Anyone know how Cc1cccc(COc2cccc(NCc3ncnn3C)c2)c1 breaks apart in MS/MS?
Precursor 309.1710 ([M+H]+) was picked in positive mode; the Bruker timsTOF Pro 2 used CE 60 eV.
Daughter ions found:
ions = [(154.078, 2, "C12H10+"), (153.070, 2, "C12H9+"), (121.053, 3), (105.070, 100, "C8H9+"), (103.055, 25, "C8H7+"), (93.058, 13, "C6H7N+"), (84.056, 31, "C3H6N3+"), (79.055, 27, "C6H7+"), (77.039, 32, "C6H5+")]
CCS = 167.3
